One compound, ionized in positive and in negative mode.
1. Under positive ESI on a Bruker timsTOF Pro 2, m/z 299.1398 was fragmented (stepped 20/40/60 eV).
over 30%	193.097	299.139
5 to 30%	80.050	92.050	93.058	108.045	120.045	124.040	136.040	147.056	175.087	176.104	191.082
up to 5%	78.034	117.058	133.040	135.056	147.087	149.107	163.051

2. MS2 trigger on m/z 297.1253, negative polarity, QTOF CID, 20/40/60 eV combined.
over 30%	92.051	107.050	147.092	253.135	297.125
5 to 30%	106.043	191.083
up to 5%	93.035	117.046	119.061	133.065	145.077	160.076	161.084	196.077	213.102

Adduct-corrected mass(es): 298.1325 from 299.1398 as [M+H]+; 298.1326 from 297.1253 as [M-H]-.
Formula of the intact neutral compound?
C17H18N2O3
Assigned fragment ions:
from the [M+H]+ precursor, 193.097 C10H13N2O2+; 175.087 C10H11N2O+; 136.040 C7H6NO2+; 108.045 C6H6NO+; 92.050 C6H6N+
Proposed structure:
CC1CN(Cc2ncccc2C(=O)O)Cc2ccccc2O1
